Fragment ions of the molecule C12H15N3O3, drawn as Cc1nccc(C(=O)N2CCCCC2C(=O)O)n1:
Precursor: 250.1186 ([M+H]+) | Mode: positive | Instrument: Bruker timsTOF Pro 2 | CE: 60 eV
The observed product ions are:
* m=67.0426 h=3 "C4H5N+"
* m=68.0499 h=5 "C4H6N+"
* m=77.0382 h=4 "C6H5+"
* m=78.0342 h=10 "C5H4N+"
* m=79.0299 h=16 "C4H3N2+"
* m=84.0813 h=27 "C5H10N+"
* m=92.0500 h=9 "C6H6N+"
* m=93.0449 h=11 "C5H5N2+"
* m=94.0530 h=33 "C5H6N2+"
* m=95.0607 h=100 "C5H7N2+"
* m=133.0756 h=3
* m=148.0877 h=3 "C8H10N3+"
